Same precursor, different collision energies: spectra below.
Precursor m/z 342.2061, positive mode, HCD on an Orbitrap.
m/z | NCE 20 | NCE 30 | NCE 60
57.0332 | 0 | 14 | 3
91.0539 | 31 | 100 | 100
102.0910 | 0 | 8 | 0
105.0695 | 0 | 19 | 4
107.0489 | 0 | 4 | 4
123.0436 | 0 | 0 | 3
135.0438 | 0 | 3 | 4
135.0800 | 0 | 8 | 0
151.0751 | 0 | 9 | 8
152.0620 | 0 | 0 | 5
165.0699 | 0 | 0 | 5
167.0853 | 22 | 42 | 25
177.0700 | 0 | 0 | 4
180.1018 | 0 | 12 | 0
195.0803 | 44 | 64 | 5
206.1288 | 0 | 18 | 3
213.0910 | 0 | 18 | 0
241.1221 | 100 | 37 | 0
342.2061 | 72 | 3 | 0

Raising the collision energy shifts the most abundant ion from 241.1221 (C16H17O2+) to 91.0539 (C7H7+).
{"adduct": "[M+H]+", "fragments": "241.1221 C16H17O2+; 213.0910 C14H13O2+; 195.0803 C14H11O+; 180.1018 C10H14NO2+; 167.0853 C13H11+; 105.0695 C8H9+; 91.0539 C7H7+; 57.0332 C3H5O+", "formula": "C21H27NO3", "smiles": "CCOc1cccc(CNCC2CCCO2)c1OCc1ccccc1"}
